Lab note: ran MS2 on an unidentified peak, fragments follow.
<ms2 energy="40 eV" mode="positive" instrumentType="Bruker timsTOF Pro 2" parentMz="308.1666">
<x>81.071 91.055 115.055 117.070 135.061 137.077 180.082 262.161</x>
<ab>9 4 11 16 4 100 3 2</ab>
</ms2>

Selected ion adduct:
[M+H]+
Assigned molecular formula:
C17H22FNO3
Which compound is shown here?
3-{[2-(4-fluoro-2-methylphenyl)ethyl]carbamoyl}cyclohexane-1-carboxylic acid
What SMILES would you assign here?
Cc1cc(F)ccc1CCNC(=O)C1CCCC(C(=O)O)C1
